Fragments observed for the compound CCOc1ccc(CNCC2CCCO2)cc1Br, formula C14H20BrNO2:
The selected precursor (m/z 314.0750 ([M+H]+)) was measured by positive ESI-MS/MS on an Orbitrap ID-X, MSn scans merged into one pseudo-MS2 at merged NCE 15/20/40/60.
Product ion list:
w, 0-5%	314.076 [C14H21BrNO2+] / 106.041
m, 5-30%	105.033 / 95.049 [C6H7O+] / 78.046 [C6H6+] / 77.038 [C6H5+] / 51.023 [C4H3+]
s, 30-100%	212.991 [C9H10BrO+] / 184.960 [C7H6BrO+]
